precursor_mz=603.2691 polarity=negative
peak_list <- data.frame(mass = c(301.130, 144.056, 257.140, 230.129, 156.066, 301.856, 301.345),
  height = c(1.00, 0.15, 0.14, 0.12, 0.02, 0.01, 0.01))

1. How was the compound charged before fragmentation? [2M-H]-
2. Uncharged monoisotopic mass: 302.1379
3. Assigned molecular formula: C15H18N4O3
4. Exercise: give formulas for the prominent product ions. 301.130 C15H17N4O3-, 144.056 C8H6N3-
5. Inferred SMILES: C(=O)(NC(C(=O)O)C(C)CC)c1cnn(-c2cccnc2)c1
6. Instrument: Bruker timsTOF Pro 2
7. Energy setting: 40 eV
8. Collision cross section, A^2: 260.7
